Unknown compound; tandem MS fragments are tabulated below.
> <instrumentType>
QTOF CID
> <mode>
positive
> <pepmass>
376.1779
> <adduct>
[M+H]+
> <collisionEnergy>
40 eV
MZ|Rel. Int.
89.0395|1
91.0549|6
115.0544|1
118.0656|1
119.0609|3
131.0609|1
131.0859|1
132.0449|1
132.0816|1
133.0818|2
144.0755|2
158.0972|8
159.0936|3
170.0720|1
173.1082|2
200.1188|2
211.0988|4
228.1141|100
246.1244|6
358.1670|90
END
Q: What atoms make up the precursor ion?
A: C21H22N5O2+
Q: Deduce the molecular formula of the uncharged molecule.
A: C21H21N5O2
Q: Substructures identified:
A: amide; lactam; benzene ring
Q: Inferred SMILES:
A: C1(=O)NCc2cccc(NC(=O)c3nc(C)n(-c4ccccc4C(C)C)n3)c21
Q: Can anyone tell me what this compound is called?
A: 5-methyl-N-(3-oxo-2,3-dihydro-1H-isoindol-4-yl)-1-[2-(propan-2-yl)phenyl]-1H-1,2,4-triazole-3-carboxamide
